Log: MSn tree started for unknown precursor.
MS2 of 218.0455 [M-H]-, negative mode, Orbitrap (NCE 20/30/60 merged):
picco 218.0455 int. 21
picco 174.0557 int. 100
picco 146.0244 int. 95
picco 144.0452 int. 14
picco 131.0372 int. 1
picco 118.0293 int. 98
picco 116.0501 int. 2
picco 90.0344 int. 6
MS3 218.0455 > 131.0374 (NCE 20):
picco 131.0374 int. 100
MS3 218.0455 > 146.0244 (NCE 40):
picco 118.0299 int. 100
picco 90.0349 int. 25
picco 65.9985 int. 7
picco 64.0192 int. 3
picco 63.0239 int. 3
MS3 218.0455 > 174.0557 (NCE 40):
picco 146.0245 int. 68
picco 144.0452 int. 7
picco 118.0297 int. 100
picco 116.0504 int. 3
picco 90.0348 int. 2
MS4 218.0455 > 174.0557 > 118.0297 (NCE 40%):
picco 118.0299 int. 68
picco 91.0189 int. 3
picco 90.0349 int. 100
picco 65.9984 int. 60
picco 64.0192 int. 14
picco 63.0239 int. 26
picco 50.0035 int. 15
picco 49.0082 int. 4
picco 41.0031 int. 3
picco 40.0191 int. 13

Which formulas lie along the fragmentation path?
C11H8NO4- -(C3H3O3)-> C8H5NO-
C11H8NO4- -(C3H4O2)-> C8H4NO2-
C11H8NO4- -(CO2)-> C10H8NO2- -(C3H4O)-> C7H4NO-
Formula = C11H9NO4
Smiles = O=C(O)c1cc2cc3c(cc2[nH]1)OCCO3
